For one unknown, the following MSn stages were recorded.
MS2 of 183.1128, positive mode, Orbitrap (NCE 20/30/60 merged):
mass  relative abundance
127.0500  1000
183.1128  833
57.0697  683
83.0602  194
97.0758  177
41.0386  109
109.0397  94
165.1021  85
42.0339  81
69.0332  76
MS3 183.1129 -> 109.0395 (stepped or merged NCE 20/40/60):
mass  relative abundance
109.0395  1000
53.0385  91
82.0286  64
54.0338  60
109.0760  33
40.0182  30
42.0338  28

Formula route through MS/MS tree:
C9H15N2O2+ -(C4H10O)-> C5H5N2O+
Q: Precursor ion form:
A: [M+H]+
Q: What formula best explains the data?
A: C9H14N2O2
Q: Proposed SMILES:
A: Cc1c(C(=O)O)cnn1CC(C)C
